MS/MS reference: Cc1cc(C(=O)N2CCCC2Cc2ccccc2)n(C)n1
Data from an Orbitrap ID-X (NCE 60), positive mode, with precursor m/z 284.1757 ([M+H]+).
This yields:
54.0336: 64
70.0648: 627
81.0444: 171
91.0539: 999
96.0679: 137
97.0757: 116
117.0696: 263
123.0549: 906
